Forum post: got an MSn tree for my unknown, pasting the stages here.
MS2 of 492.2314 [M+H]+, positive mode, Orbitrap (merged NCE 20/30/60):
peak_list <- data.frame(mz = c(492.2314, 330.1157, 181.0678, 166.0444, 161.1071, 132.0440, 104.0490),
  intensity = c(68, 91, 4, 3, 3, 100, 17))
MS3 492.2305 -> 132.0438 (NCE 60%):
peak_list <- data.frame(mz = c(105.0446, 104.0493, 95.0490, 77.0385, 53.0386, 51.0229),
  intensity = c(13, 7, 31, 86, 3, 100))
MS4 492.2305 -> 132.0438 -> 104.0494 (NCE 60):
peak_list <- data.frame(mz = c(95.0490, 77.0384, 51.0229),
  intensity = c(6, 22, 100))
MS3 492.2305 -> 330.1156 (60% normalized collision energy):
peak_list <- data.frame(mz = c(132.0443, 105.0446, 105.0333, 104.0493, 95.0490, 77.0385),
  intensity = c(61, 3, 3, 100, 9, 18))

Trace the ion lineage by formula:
C28H34N3O3S+ -(C20H28N2O2S)-> C8H6NO+ -(CO)-> C7H6N+
C28H34N3O3S+ -(C10H14N2)-> C18H20NO3S+
Based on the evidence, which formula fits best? C28H33N3O3S. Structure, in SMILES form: CC(C)(C)c1ccc(S(=O)(=O)NCc2ccc(C(=O)N3CCN(c4ccccc4)CC3)cc2)cc1.
